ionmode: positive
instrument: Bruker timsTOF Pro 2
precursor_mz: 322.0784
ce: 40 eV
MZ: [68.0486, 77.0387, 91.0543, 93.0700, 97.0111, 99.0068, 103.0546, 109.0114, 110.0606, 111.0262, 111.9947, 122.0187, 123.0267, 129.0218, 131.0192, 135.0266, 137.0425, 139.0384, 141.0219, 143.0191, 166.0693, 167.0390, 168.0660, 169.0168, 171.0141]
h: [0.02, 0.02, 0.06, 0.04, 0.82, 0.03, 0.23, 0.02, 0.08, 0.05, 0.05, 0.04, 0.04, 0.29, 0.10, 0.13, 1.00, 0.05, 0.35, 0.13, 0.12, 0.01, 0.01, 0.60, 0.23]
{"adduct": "[M+H]+", "neutral_mass": "321.0703", "precursor_ion": "C15H17ClN3OS+", "fragments": "169.0168 C7H6ClN2O+, 141.0219 C6H6ClN2+, 137.0425 C8H9S+, 129.0218 C5H6ClN2+, 97.0111 C5H5S+", "formula": "C15H16ClN3OS", "rdbe": "9", "groups": "amide; tertiary amine; pyridine; pyrrolidine; thiophene; aryl chloride", "smiles": "O=C(CN1CCCC1c1cccs1)Nc1ccc(Cl)cn1"}
